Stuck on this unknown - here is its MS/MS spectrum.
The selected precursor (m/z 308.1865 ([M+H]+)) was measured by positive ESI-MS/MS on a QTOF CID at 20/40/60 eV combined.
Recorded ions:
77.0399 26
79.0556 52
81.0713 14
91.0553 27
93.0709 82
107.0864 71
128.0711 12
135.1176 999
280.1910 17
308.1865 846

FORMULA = C17H25NO4
SMILES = O=C(O)C1(O)CCN(C(=O)C23CC4CC(CC(C4)C2)C3)CC1
